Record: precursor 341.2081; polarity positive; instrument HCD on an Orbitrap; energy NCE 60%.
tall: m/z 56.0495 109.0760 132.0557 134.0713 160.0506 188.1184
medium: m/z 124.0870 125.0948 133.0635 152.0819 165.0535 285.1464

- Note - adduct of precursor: [M+H]+
- Which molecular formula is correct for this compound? C18H24N6O
- Annotation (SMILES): CCC(C)n1ncc2c(C(=O)Nc3c(C)nn(C)c3C)cc(C)nc21
